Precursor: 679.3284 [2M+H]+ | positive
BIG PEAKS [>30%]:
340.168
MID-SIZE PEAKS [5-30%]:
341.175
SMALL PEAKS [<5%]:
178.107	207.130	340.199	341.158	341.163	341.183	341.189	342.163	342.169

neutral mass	339.1617
formula	C16H25N3O3S
instrument	Bruker timsTOF Pro 2
collision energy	40 eV
ccs	258.6
